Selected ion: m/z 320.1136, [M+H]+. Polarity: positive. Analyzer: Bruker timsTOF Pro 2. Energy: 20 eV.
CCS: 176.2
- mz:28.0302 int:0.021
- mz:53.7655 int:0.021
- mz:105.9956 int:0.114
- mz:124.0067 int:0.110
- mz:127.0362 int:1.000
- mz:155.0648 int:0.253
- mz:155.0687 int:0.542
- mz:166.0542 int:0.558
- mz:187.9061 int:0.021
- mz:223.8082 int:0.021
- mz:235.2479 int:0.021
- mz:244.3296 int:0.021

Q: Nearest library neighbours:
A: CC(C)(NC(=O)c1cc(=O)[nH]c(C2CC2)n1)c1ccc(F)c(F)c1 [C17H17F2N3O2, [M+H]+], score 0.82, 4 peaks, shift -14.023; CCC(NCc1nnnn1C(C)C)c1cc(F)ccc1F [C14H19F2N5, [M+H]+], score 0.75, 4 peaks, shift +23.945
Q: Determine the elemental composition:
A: C14H19F2NO3S
Q: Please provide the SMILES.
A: CCC(NC(=O)CS(=O)(=O)C(C)C)c1cc(F)ccc1F
